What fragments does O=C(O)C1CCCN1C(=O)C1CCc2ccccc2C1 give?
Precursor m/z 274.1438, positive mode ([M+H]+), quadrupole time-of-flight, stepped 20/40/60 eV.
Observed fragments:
70.0660 (16), 91.0546 (49), 115.0547 (6), 116.0695 (59), 129.0704 (8), 131.0860 (100), 274.1444 (10)
